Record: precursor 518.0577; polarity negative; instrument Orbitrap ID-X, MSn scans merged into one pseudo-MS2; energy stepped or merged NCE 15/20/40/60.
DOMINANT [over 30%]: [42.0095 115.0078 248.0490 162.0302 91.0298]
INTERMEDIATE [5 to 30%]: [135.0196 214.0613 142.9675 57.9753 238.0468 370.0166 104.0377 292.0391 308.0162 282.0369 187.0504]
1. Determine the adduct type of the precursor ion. [M-H]-
2. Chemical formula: C16H21N7O7S3
3. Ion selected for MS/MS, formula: C16H20N7O7S3-
4. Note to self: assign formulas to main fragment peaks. 370.0166 C13H12N3O6S2-, 135.0196 C6H3N2O2-, 115.0078 C2H3N4S-, 57.9753 CNS-
5. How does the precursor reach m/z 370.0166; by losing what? C3H8N4OS
6. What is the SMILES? COC1(NC(=O)CSCC(N)C(=O)O)C(=O)N2C(C(=O)O)=C(CSc3nnnn3C)CSC21
7. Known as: Cefminox
